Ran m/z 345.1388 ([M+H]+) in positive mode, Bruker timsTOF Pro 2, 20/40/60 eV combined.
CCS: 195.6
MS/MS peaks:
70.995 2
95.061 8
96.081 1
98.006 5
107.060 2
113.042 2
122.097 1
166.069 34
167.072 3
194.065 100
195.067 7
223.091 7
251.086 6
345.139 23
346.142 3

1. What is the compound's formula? C17H20N4O2S
2. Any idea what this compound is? 2-[(2-cyclopentyl-4-methyl-1,3-thiazol-5-yl)formamido]-N-(pyridin-3-yl)acetamide
3. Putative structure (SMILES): c1ccc(NC(=O)CNC(=O)c2sc(C3CCCC3)nc2C)cn1
